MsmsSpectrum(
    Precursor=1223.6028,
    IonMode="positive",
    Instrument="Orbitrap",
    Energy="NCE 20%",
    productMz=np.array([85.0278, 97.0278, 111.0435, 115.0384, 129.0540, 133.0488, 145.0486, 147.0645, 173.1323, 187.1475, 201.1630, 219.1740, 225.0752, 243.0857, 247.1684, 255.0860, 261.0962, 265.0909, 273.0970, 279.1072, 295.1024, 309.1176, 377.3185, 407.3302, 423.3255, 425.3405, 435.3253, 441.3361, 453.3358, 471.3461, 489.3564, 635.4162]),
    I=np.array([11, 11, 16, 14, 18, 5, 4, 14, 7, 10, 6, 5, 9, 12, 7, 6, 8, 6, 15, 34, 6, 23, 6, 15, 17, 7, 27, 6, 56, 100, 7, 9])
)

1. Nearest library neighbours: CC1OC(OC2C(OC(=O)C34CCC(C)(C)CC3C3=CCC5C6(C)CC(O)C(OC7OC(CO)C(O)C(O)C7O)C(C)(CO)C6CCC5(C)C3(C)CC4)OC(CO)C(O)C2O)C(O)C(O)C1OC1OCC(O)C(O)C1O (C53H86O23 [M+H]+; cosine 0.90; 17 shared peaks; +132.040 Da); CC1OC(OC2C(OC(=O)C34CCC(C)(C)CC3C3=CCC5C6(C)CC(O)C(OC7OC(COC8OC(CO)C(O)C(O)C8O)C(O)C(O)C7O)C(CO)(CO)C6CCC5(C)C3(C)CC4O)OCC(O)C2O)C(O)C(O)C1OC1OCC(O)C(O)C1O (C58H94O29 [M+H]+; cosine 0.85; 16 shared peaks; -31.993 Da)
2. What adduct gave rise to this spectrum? [M+H]+
3. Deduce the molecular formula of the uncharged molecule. C58H94O27
4. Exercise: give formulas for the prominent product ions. 309.1176 C12H21O9+, 279.1072 C11H19O8+, 273.0970 C12H17O7+, 243.0857 C11H15O6+, 147.0645 C6H11O4+, 129.0540 C6H9O3+, 115.0384 C5H7O3+, 85.0278 C4H5O2+
5. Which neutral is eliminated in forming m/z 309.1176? C46H74O18
6. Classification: Prenol lipids
7. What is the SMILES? CC1OC(OC2C(OC(=O)C34CCC(C)(C)CC3C3=CCC5C6(C)CC(O)C(OC7OC(CO)C(O)C(O)C7O)C(C)(CO)C6CCC5(C)C3(C)CC4)OC(CO)C(O)C2O)C(O)C(OC2OCC(O)(CO)C2O)C1OC1OCC(O)C(O)C1O
8. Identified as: Polygalasaponin V
9. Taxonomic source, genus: Polygala
